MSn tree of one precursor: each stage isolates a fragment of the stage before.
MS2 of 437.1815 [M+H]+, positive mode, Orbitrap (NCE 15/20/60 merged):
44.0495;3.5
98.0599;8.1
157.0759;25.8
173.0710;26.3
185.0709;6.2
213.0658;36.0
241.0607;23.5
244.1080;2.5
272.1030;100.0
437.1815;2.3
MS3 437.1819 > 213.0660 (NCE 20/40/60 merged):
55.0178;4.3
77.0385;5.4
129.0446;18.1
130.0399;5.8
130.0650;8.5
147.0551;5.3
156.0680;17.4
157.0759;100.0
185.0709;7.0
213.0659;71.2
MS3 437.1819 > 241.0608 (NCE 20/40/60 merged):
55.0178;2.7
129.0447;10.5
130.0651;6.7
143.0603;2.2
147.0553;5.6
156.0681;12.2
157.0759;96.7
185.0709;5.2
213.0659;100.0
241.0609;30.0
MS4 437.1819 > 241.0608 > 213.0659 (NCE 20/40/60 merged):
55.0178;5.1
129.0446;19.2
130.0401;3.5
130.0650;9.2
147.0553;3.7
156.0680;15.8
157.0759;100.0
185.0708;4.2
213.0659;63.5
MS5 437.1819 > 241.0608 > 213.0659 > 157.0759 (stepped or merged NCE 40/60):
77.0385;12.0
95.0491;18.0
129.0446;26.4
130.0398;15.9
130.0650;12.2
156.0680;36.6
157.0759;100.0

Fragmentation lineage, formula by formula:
C23H25N4O5+ -(C11H16N2O3)-> C12H9N2O2+
C23H25N4O5+ -(C10H16N2O2)-> C13H9N2O3+ -(CO)-> C12H9N2O2+ -(C2O2)-> C10H9N2+
Assigned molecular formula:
C23H24N4O5
Structure, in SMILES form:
CCOC(=O)c1cccc(NC(=O)Cn2c(=O)c(CCC(=O)NC)nc3ccccc32)c1
Known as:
ETHYL 3-(2-{3-[2-(METHYLCARBAMOYL)ETHYL]-2-OXO-1,2-DIHYDROQUINOXALIN-1-YL}ACETAMIDO)BENZOATE
